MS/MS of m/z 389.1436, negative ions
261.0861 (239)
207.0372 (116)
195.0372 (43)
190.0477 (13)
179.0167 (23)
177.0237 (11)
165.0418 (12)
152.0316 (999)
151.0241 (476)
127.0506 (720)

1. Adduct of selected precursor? [M-H]-
2. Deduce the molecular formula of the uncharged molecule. C19H20F2N4O3
3. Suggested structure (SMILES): O=C(c1cc2c(F)c(F)ccc2[nH]1)N1CCC(N2C(=O)OC3CNCC32)CC1
4. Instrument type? Bruker timsTOF Pro 2
5. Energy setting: 60 eV
6. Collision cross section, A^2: 193.6
